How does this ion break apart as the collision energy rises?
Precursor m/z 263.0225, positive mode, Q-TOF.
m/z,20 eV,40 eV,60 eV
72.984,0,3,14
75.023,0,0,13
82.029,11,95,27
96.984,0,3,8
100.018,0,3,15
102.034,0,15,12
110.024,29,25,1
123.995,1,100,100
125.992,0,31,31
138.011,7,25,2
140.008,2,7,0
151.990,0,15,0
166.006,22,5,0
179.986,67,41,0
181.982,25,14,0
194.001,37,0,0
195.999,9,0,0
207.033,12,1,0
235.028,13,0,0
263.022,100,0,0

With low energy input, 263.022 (C12H8ClN2O3+) is the prominent product ion; with high energy input, 123.995 (C6H3ClN+) is.
1. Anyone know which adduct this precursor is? [M+H-H2O]+
2. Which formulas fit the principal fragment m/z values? 235.028 C11H8ClN2O2+; 207.033 C10H8ClN2O+; 179.986 C8H3ClNO2+; 166.006 C8H5ClNO+; 151.990 C7H3ClNO+; 138.011 C7H5ClN+; 123.995 C6H3ClN+; 110.024 C5H4NO2+
3. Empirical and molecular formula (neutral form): C12H9ClN2O4
4. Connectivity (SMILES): Cc1cc(C(=O)Nc2ccc(Cl)c(C(=O)O)c2)on1
